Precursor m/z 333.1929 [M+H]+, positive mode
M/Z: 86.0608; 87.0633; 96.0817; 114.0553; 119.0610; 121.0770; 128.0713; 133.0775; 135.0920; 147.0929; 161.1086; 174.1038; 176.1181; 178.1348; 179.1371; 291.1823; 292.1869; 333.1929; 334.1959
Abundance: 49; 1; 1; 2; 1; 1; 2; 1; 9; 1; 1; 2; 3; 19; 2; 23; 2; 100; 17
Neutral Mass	332.1848
Candidate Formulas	C17H24N4O3 (+2.4 ppm), C16H29ClN2O3 (-3.2 ppm), C17H27ClF2N2 (+7.6 ppm), C15H23F3N4O (+9.7 ppm); 25 CHNOPSFCl formulas within 10 ppm
Formula	C17H24N4O3
Neutral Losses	C2H2O (ketene) to 291.1823
Smiles	CC(=O)N1CCOC(C(=O)N2CCN(c3cnccc3C)CC2)C1
Instrument	Bruker timsTOF Pro 2
Collision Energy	stepped 20/40/60 eV
Ccs	171.1
